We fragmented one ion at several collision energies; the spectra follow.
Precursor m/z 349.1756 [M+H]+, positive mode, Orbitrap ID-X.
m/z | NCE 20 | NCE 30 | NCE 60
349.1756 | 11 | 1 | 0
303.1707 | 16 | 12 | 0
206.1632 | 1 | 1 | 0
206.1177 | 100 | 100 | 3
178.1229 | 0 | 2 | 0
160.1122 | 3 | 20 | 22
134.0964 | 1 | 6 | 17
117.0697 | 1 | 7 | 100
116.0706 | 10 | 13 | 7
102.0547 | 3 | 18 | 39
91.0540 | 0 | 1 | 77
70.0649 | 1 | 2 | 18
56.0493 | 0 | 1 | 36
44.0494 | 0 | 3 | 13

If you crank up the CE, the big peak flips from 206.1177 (C12H16NO2+) to 117.0697 (C9H9+).
FRAGMENTS: 303.1707 C17H23N2O3+, 206.1177 C12H16NO2+, 160.1122 C11H14N+, 134.0964 C9H12N+, 117.0697 C9H9+, 116.0706 C5H10NO2+, 102.0547 C4H8NO2+, 91.0540 C7H7+
FORMULA: C18H24N2O5
CLASS: Amino acids, peptides, and analogues
NAME: Enalaprilat
SMILES: C(Cc1ccccc1)C(NC(C)C(=O)N1CCCC1C(=O)O)C(=O)O
